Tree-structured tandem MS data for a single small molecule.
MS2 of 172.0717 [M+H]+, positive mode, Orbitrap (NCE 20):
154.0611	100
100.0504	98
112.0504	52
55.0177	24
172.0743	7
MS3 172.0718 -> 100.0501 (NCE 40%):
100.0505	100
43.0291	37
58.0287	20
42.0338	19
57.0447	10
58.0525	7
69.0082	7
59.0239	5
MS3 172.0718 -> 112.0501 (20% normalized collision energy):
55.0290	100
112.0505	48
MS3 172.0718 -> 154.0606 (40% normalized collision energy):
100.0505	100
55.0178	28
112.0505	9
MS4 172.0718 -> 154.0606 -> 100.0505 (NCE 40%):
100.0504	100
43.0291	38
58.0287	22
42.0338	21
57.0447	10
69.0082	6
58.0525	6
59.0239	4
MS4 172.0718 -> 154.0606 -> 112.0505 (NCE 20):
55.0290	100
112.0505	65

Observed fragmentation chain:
C6H10N3O3+ -(C3H4O2)-> C3H6N3O+
C6H10N3O3+ -(C2H4O2)-> C4H6N3O+
C6H10N3O3+ -(H2O)-> C6H8N3O2+ -(C3H2O)-> C3H6N3O+
C6H10N3O3+ -(H2O)-> C6H8N3O2+ -(C2H2O)-> C4H6N3O+
Molecular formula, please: C6H9N3O3
Structure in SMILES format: n1(C)cnn(CCC(=O)O)c1=O
